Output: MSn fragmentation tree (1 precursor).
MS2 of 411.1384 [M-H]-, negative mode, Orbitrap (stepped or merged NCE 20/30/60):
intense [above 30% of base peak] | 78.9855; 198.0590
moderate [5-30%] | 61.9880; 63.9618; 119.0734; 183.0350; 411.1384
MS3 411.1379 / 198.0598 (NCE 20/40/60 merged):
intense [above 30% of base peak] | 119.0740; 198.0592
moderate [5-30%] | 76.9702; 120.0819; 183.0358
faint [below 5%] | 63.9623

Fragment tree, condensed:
C22H23N2O4S-, minus C13H11NO2 gives C9H12NO2S-
{"formula": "C22H24N2O4S", "smiles": "Cc1ccc(N(Cc2ccc(C(=O)NCc3ccco3)cc2)S(C)(=O)=O)cc1C"}
